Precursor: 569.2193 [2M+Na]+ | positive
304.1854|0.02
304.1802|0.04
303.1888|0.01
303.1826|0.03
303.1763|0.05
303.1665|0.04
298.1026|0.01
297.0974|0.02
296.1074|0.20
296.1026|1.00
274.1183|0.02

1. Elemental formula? C11H19N3O3S
2. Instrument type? Bruker timsTOF Pro 2
3. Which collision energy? 20 eV
4. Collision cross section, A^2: 230.6
